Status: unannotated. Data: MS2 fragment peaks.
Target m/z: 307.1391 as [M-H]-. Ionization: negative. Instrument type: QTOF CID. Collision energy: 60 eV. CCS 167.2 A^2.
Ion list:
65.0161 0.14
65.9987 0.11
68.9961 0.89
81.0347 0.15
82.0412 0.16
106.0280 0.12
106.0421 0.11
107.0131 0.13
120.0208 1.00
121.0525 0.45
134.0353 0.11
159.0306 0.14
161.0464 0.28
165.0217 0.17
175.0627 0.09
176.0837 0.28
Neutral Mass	308.1460
Formula	C12H19F3N4O2
Smiles	CC(C)(C)C(NC(=O)c1cnn(CCO)c1N)C(F)(F)F
